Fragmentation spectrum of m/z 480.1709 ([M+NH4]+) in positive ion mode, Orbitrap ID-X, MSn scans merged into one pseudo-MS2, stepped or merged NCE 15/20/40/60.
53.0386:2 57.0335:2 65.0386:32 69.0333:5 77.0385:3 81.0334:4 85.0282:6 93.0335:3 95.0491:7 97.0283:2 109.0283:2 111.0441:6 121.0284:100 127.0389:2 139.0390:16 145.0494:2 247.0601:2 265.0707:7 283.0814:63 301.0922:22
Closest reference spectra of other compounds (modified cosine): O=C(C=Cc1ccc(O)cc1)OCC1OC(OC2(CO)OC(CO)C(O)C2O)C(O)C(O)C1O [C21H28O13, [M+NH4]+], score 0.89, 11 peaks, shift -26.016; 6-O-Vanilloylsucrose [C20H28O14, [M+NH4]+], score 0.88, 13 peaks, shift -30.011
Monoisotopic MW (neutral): 462.1373
Chemical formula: C19H26O13
Which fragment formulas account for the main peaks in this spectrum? 283.0814 C13H15O7+; 121.0284 C7H5O2+; 65.0386 C5H5+
Class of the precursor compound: Organooxygen compounds / Carbohydrates and carbohydrate conjugates
Annotated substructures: ester, phenol, alcohol, glycoside, benzene ring
Q: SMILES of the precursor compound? O=C(OCC1OC(OC2(CO)OC(CO)C(O)C2O)C(O)C(O)C1O)c1ccc(O)cc1
